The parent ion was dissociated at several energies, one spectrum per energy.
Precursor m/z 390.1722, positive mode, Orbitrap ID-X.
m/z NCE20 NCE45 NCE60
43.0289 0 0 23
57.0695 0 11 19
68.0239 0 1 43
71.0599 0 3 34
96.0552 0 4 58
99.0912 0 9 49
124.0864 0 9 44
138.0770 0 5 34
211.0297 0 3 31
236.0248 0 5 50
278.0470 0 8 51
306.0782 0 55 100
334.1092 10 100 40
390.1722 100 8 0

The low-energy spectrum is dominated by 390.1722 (C14H22F6N5O+), the high-energy spectrum by 306.0782 (C8H10F6N5O+).
Question: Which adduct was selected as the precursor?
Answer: [M+H]+
Question: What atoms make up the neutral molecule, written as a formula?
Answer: C14H21F6N5O
Question: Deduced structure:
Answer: N(CC)(CC)c1nc(NC(C)CC)nc(OC(C(F)(F)F)C(F)(F)F)n1
